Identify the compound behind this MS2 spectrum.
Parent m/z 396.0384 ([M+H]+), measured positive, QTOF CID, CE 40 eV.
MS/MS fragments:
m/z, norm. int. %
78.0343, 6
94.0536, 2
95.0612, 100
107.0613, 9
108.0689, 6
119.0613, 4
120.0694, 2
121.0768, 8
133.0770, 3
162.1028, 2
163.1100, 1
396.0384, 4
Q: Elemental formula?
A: C16H18BrN3O2S
Q: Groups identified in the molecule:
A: aniline nitrogen, sulfonamide, benzene ring, pyridine, piperazine, aryl bromide
Q: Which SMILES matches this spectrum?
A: Cc1cc(S(=O)(=O)N2CCN(c3ccccn3)CC2)ccc1Br
